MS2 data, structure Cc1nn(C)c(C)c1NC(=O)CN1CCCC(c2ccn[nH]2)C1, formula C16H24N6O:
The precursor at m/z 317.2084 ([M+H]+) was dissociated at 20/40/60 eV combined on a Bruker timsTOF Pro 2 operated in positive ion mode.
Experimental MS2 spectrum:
mz,intensity,formula
81.0449,123,C4H5N2+
82.0654,55,C5H8N+
94.0653,32,C6H8N+
95.0605,50,C5H7N2+
107.0605,28,C6H7N2+
121.0765,300,C7H9N2+
133.0761,23,C8H9N2+
135.0921,87,C8H11N2+
136.0901,21,
149.0950,30,
164.1188,999,C9H14N3+
317.2095,869,C16H25N6O+
CCS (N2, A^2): 179.3
